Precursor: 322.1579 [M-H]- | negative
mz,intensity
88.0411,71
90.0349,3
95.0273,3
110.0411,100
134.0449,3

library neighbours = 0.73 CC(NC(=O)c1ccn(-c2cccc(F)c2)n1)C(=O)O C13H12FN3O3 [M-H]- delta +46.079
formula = C16H22FN3O3
precursor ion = C16H21FN3O3-
fragments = 110.0411 C6H5FN-, 90.0349 C6H4N-, 88.0411 C3H6NO2-
smiles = CC(NC(=O)C(C)N1CCN(c2ccc(F)cc2)CC1)C(=O)O
instrument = Bruker timsTOF Pro 2
collision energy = 60 eV
ccs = 184.7
